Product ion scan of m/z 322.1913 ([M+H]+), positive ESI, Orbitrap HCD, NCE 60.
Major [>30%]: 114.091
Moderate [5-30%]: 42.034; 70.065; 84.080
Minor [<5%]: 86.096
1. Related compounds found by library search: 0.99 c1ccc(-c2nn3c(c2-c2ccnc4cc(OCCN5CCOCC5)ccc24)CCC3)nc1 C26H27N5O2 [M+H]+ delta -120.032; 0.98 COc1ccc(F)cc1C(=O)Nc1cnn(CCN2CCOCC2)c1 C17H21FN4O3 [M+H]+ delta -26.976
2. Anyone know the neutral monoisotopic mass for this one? 321.1841
3. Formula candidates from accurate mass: C20H23N3O (-0.3 ppm), C10H21F2N9O (+1.0 ppm), C12H25ClFN7 (-1.2 ppm), C17H24FN3O2 (-3.8 ppm), C13H20FN9 (+4.5 ppm); 8 CHNOPSFCl formulas within 5 ppm
4. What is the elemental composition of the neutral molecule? C20H23N3O
5. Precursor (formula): C20H24N3O+
6. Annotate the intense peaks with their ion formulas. 114.091 C6H12NO+; 84.080 C5H10N+; 70.065 C4H8N+; 42.034 C2H4N+
7. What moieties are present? tertiary amine; benzene ring; morpholine; imidazole
8. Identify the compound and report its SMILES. c1ccc(Cc2nc3ccccc3n2CCN2CCOCC2)cc1
